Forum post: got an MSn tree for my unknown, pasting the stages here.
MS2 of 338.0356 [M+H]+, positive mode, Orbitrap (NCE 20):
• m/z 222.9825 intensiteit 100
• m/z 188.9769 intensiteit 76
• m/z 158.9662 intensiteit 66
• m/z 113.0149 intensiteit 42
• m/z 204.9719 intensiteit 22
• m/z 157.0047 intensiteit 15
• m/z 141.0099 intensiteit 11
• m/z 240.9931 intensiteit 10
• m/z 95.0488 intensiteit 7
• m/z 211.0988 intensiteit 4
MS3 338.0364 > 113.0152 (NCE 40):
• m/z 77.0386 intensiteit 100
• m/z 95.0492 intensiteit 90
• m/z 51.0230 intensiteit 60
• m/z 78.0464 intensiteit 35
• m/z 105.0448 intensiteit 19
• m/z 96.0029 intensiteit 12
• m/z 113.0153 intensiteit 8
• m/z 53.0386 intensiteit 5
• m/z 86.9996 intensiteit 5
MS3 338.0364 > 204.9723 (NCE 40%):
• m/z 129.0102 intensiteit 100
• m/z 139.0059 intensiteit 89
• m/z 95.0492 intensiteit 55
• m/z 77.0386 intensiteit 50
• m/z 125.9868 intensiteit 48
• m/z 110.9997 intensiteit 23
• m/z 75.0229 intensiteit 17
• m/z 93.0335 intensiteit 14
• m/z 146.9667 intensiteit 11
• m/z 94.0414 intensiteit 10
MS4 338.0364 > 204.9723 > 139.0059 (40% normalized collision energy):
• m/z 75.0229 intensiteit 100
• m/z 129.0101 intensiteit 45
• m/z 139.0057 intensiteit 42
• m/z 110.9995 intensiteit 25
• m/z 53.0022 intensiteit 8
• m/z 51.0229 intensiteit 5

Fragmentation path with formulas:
C14H13ClN3O3S+ -(C8H7N3O3S)-> C6H6Cl+
C14H13ClN3O3S+ -(C7H7N3)-> C7H6ClO3S+
1. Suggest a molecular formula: C14H12ClN3O3S
2. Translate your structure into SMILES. c1(C)ccc2c(c1)nnn2S(=O)(=O)c1cc(Cl)ccc1OC
